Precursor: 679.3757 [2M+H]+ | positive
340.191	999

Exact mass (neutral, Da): 339.1834. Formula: C21H25NO3. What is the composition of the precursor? C42H51N2O6+. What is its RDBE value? 10. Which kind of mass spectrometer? Bruker timsTOF Pro 2. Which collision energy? 20 eV. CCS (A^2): 263.1.
